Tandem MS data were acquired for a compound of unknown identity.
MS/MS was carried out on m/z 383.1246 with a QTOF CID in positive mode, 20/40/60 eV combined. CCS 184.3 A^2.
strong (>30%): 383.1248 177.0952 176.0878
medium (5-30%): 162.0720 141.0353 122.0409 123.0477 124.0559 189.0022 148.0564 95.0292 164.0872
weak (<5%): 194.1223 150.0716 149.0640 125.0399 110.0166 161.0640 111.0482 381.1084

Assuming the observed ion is [M+H]+, M is 383.1246 - 1.0073 = 382.1173 Da.
Mass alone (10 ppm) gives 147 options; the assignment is C18H20F2N2O3S, error +2.8 ppm, RDBE 9.
Top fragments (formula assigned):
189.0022 C7H6FO3S+, loss of C11H15FN2
164.0872 C10H11FN+, loss of C8H10FNO3S
150.0716 C9H9FN+, loss of C9H12FNO3S
125.0399 C7H6FO+, loss of C11H15FN2O2S
124.0559 C7H7FN+, loss of C11H14FNO3S
110.0166 C6H3FO+, loss of C12H18FN2O2S
95.0292 C6H4F+, loss of C12H17FN2O3S
Interpreted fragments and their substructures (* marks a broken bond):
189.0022 *S(=O)(=O)c1ccc(OC)cc1F
164.0872 *C1CCN(c2ccc(F)cc2)C1
150.0716 *CCN(C*)c1ccc(F)cc1
125.0399 *c1ccc(OC)cc1F
With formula C18H20F2N2O3S, the structure that explains the spectrum is c1cc(F)ccc1N1CCC(CNS(=O)(=O)c2ccc(OC)cc2F)C1.
